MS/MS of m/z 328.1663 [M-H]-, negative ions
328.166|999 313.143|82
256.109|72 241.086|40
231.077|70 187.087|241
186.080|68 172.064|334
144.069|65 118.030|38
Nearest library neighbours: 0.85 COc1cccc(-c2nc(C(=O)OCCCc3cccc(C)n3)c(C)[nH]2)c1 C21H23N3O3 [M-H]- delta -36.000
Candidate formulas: C18H23N3O3 (-1.1 ppm), C13H24ClN7O (+1.5 ppm), C11H23N9OS (-3.2 ppm), C11H20FN9O2 (+3.6 ppm), C11H28FN5OS2 (+5.0 ppm); 18 CHNOPSFCl formulas within 5 ppm
Empirical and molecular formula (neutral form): C18H23N3O3
How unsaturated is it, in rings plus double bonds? 9
Translate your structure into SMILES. COc1cccc(-c2nc(C(=O)N3CCOCC3(C)C)c(C)[nH]2)c1
Instrument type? Orbitrap ID-X
Collision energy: stepped or merged NCE 20/45/60
